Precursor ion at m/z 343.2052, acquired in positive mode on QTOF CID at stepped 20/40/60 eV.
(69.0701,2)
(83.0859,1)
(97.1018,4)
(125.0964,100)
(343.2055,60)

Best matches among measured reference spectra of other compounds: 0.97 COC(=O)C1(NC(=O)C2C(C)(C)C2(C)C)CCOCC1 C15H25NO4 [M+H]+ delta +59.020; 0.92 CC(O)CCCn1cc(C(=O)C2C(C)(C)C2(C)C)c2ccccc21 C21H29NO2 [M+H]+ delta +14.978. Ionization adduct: [M+H]+. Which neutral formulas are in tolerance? C17H30N2O3S (+0.6 ppm), C11H31N6O2PS (+3.6 ppm), C14H28F2N2O5 (+3.8 ppm), C12H28ClFN6O2 (+9.6 ppm); 36 CHNOPSFCl formulas within 10 ppm. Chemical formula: C17H30N2O3S. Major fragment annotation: 125.0964 C8H13O+; 97.1018 C7H13+. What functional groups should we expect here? amide, sulfone, tertiary amine, piperazine. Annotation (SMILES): N1(C2CCS(=O)(=O)CC2)CCN(C(=O)C2(CCCC)CC2)CC1.
